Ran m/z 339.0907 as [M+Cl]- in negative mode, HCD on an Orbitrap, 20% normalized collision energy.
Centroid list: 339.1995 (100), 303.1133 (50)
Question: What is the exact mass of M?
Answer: 304.1212
Question: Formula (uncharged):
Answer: C19H16N2O2
